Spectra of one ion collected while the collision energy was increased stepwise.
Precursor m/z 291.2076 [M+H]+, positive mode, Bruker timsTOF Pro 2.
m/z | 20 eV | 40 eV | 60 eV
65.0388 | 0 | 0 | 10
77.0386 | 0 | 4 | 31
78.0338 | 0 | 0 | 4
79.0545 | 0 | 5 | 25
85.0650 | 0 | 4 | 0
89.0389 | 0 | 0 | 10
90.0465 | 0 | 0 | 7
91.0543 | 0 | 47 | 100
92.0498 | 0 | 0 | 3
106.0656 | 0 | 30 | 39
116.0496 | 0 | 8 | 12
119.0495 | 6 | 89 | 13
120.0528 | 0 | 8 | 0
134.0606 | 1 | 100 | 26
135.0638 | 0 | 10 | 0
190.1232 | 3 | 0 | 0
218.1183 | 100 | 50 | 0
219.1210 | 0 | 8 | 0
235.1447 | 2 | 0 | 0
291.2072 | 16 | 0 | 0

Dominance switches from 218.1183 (C13H16NO2+) to 91.0543 (C7H7+) across the collision energy range.
{"fragments": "218.1183 C13H16NO2+; 134.0606 C8H8NO+; 119.0495 C8H7O+; 116.0496 C8H6N+; 106.0656 C7H8N+; 91.0543 C7H7+; 89.0389 C7H5+; 79.0545 C6H7+", "formula": "C17H26N2O2", "name": "N-(butan-2-yl)-3-[(3-methylbutanamido)methyl]benzamide", "smiles": "CCC(C)NC(=O)c1cccc(CNC(=O)CC(C)C)c1"}
